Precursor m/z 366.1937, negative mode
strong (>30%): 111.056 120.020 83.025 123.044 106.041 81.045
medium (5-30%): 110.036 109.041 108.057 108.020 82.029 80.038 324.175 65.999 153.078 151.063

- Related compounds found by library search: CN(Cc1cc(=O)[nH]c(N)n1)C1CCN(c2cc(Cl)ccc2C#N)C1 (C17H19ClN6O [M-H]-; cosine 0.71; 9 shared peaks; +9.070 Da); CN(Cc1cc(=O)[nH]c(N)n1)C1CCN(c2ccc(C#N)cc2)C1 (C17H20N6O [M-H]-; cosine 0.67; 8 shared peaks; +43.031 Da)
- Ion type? [M-H]-
- What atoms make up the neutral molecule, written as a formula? C20H25N5O2
- Formula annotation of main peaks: 120.020 C5H2N3O-; 111.056 C5H7N2O-; 106.041 C5H4N3-
- Inferred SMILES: CN(Cc1cc(=O)[nH]c(N)n1)C1CCN(C(=O)c2cccc3c2CCC3)C1
- Which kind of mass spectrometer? Bruker timsTOF Pro 2
- Energy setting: 60 eV
- CCS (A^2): 186.0
